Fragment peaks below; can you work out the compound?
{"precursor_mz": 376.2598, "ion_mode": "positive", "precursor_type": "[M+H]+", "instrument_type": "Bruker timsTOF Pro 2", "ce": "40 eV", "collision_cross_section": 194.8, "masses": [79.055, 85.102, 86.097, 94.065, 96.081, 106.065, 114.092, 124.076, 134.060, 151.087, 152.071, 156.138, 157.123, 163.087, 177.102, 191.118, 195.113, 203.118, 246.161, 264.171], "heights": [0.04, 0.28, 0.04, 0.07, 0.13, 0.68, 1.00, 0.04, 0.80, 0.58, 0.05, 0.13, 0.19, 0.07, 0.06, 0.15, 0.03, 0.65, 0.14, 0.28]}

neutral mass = 375.2522
fragments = 203.118 C12H15N2O+; 151.087 C8H11N2O+; 134.060 C8H8NO+; 114.092 C6H12NO+; 106.065 C7H8N+
formula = C21H33N3O3
smiles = C(NC(=O)c1ccc(C)c(C)n1)C1(C)CN(C(=O)C(CC)CCC)CCO1
